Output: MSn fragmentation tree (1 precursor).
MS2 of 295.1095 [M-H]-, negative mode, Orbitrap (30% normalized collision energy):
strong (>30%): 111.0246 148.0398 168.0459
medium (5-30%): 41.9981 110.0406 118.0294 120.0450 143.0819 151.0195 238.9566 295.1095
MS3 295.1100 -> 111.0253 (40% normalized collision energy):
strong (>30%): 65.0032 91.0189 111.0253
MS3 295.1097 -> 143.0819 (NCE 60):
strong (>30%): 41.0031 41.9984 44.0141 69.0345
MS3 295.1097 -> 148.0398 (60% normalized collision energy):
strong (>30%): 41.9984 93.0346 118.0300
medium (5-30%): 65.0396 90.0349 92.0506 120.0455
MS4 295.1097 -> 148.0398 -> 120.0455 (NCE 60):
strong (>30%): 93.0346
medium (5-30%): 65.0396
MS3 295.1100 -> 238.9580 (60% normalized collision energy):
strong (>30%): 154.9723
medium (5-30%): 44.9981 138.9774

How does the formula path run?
C14H16FN2O4- -(C8H12N2O3)-> C6H4FO-
C14H16FN2O4- -(C8H5FO2)-> C6H11N2O2-
C14H16FN2O4- -(C6H10FNO2)-> C8H6NO2- -(CO)-> C7H6NO-
{"formula": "C14H17FN2O4", "smiles": "NC(=O)C1(O)CCN(C(=O)COc2ccccc2F)CC1"}
